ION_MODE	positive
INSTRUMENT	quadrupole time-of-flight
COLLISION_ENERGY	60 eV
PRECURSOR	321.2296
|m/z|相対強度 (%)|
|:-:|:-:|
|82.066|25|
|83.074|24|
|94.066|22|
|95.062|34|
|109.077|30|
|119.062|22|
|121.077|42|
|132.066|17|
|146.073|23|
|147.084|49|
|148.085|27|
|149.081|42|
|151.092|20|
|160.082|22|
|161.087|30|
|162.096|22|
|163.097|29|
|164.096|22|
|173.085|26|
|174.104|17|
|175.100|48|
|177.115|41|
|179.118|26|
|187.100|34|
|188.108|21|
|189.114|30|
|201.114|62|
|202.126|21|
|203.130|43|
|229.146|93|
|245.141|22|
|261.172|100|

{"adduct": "[M+H]+", "precursor_ion": "C17H29N4O2+", "formula": "C17H28N4O2", "smiles": "COC1CCCN(c2ncnc(N3CCCC(OC)C3)c2C)C1"}
